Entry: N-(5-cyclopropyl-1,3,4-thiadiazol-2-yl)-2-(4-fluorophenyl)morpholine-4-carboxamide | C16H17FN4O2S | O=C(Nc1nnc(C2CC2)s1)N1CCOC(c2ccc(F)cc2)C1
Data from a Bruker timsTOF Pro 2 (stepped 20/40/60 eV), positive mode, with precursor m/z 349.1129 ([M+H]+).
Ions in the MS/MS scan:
m/z, intensità, assegnazione
68.049, 31, C4H6N+
69.008, 54, C2HN2O+
100.981, 29, 
125.017, 49, C5H5N2S+
154.079, 37, 
168.023, 999, 
169.098, 42, 
170.020, 55, 
182.098, 126, C10H13FNO+
186.125, 40, 
189.048, 65, 
349.113, 593, C16H18FN4O2S+
Ion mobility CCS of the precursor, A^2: 186.6
